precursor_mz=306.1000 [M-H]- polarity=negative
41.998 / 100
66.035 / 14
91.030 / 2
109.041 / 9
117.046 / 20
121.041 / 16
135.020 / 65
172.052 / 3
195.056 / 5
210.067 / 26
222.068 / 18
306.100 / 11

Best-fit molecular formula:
C16H13N5O2
Which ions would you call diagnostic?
41.998 = cyanate
Functional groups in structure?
amide; nitrile; benzene ring
Assigned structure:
Cc1nc(Cn2cccc2C(=O)Nc2cccc(C#N)c2)no1
Instrument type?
Orbitrap ID-X
CE:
30% (normalized)
